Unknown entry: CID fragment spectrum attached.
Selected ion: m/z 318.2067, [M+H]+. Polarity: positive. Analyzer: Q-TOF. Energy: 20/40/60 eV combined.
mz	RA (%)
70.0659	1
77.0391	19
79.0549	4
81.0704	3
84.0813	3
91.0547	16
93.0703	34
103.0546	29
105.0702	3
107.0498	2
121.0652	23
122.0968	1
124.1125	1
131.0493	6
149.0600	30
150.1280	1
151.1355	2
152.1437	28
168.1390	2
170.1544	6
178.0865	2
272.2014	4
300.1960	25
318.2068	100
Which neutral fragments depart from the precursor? H2O (water) to 300.1960
Which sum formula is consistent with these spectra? C19H27NO3
Annotation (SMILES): Cc1ccccc1C(C(=O)O)N1CCC(O)C(C2CCCC2)C1
